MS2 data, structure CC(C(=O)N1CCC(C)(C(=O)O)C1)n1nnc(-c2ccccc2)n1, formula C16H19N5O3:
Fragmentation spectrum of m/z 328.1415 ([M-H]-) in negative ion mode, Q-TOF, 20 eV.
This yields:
ProductMz	Abund	Annotation
128.0717	0.205	C6H10NO2-
145.0520	0.112	C7H5N4-
188.0833	0.095
256.1453	0.509
272.1287	0.488
284.1520	0.089	C15H18N5O-
300.1355	0.395
328.1410	1.000	C16H18N5O3-
CCS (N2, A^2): 188.4
